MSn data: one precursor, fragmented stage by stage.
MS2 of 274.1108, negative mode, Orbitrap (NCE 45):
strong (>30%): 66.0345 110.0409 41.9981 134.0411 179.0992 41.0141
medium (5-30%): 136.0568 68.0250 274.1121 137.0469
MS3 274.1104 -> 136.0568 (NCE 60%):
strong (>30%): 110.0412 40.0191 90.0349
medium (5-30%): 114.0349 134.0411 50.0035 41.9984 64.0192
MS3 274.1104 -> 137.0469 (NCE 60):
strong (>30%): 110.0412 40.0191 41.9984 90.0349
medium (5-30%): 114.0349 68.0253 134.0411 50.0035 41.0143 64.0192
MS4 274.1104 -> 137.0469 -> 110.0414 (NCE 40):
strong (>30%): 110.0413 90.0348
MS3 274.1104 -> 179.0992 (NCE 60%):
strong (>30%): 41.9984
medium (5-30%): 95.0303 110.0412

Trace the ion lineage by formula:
C13H13FN5O- -(C5H6N4O)-> C8H7FN-
C13H13FN5O- -(C8H8FN)-> C5H5N4O-
C13H13FN5O- -(C3HN3O)-> C10H12FN2-
Anyone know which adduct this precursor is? [M-H]-. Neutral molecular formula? C13H14FN5O. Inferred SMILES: O=C(c1cn[nH]n1)N1CCN(c2ccc(F)cc2)CC1.
